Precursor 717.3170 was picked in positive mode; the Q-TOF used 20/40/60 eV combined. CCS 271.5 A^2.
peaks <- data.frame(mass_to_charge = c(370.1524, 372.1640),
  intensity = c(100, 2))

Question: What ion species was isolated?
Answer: [2M+Na]+
Question: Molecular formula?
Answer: C21H21N3O2
Question: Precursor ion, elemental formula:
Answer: C42H42N6NaO4+
Question: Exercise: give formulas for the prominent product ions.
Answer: 370.1524 C21H21N3NaO2+
